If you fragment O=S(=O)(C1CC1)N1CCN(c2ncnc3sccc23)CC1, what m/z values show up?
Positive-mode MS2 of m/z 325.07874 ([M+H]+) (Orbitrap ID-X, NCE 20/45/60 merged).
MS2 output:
strong (>30%): 325.07854 [C13H17N4O2S2+] 152.02757 [C6H6N3S+]
medium (5-30%): 165.03554 [C7H7N3S+] 178.04342 [C8H8N3S+] 164.02768 [C7H6N3S+] 192.05900 [C9H10N3S+] 136.00892 [C6H4N2S+]
weak (<5%): 68.04932 [C4H6N+] 219.07015 [C10H11N4S+] 193.06683 [C9H11N3S+] 166.04340 [C7H8N3S+] 69.05712 [C4H7N+]
